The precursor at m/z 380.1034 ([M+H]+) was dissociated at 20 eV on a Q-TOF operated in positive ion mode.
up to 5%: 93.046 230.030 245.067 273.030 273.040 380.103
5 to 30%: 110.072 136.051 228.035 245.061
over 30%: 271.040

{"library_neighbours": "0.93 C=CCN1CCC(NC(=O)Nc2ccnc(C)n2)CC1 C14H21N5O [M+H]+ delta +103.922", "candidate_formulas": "C17H27Cl2NS2 (-0.2 ppm), C17H19Cl2N5O (-1.4 ppm), C16H18N3O6P (+7.4 ppm); 140 CHNOPSFCl formulas within 10 ppm", "formula": "C17H19Cl2N5O", "fragments": "271.040 C12H13Cl2N2O+, 245.061 C11H15Cl2N2+, 228.035 C11H12Cl2N+, 136.051 C6H6N3O+, 110.072 C5H8N3+", "smiles": "c1(Cl)cc(Cl)ccc1N1CCCC(NC(=O)NCc2ccncn2)C1"}
